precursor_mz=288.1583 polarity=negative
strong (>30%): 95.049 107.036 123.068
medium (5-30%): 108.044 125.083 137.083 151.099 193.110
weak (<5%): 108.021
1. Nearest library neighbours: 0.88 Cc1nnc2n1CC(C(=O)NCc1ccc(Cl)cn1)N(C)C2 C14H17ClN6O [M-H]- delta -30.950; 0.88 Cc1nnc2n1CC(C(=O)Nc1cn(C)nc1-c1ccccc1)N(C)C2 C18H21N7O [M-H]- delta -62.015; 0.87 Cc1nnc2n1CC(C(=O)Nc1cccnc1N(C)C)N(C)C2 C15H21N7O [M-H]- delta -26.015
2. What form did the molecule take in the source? [M-H]-
3. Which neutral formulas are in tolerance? C13H19N7O (+1.6 ppm), C12H24ClN5O (-4.7 ppm), C12H23N3O5 (+6.2 ppm); 14 CHNOPSFCl formulas within 10 ppm
4. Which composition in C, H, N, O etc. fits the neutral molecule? C13H19N7O
5. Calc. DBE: 8
6. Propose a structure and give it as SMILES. CCn1cc(NC(=O)C2Cn3c(C)nnc3CN2C)cn1
7. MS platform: Bruker timsTOF Pro 2
8. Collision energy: 40 eV
9. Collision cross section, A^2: 174.6
